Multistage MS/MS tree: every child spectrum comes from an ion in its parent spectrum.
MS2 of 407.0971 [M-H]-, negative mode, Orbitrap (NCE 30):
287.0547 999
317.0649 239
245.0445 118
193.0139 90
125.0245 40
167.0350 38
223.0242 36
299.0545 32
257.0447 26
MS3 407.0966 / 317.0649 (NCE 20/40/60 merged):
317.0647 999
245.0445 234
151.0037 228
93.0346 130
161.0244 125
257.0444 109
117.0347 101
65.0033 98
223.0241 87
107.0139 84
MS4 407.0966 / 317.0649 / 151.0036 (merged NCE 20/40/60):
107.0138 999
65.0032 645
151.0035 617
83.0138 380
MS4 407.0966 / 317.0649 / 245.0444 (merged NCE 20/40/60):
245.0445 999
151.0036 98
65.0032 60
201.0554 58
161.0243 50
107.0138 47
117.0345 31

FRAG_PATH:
C19H19O10-, minus C3H6O3 gives C16H13O7-, minus C9H10O3 gives C7H3O4-
C19H19O10-, minus C3H6O3 gives C16H13O7-, minus C3H4O2 gives C13H9O5-
1. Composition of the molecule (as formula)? C19H20O10
2. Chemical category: Carbohydrates and carbohydrate conjugates
3. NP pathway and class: Polyketides; Phloroglucinols; Acyl phloroglucinols
4. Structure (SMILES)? O=C(c1ccc(O)cc1)c1c(O)cc(O)c(C2OC(CO)C(O)C(O)C2O)c1O
5. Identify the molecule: Iriflophenone 3-C-glucoside
